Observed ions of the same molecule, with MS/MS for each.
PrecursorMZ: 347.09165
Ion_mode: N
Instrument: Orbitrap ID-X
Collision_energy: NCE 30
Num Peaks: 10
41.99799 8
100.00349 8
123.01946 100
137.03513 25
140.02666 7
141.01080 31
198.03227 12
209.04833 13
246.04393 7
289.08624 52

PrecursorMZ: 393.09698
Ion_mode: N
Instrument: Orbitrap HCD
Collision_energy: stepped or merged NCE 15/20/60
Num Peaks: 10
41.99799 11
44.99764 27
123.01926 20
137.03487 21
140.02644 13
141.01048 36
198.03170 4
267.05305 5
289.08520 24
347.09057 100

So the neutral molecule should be 348.0989 from 347.09165 as [M-H]-; 348.0988 from 393.09698 as [M+HCOO]-.
- Identify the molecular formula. C16H17ClN4O3
- Assign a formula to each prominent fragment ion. from the [M+HCOO]- precursor, 347.09057 C16H16ClN4O3-; 41.99799 CNO-
- Putative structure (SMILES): Cc1cc(OCC(=O)NCCNC(=O)c2cnccn2)ccc1Cl
